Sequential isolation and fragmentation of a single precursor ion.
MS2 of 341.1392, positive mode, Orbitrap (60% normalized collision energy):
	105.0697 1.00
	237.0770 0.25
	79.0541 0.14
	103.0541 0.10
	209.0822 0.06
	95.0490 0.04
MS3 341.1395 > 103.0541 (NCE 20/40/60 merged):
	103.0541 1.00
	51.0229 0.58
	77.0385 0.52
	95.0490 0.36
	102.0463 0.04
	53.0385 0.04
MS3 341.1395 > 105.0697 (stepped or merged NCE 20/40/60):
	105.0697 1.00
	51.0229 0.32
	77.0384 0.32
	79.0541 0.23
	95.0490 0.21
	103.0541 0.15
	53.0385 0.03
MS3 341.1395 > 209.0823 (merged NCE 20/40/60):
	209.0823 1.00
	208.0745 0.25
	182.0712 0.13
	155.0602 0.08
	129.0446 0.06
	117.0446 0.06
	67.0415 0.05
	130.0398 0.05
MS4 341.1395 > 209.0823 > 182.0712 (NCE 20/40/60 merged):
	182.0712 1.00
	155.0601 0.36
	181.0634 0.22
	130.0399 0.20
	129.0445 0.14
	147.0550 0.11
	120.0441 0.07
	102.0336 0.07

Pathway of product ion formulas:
C21H17N4O+ -(C13H10N4O)-> C8H7+
C21H17N4O+ -(C13H8N4O)-> C8H9+
C21H17N4O+ -(C9H8O)-> C12H9N4+ -(CHN)-> C11H8N3+
1. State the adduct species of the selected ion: [M+H]+
2. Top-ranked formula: C21H16N4O
3. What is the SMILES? c1ccc(CCn2c(-c3ccco3)nc3nc4ccccc4nc32)cc1
